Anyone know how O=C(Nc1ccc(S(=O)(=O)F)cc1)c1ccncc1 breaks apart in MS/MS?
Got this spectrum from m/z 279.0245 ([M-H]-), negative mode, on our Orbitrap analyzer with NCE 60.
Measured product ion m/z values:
strong (>30%): 82.9603 [FO2S-]
medium (5-30%): 41.9981 [CNO-] 78.0342 [C5H4N-] 133.0164 134.0242 136.0198 174.9864 199.9816 279.0236 [C12H8FN2O3S-]
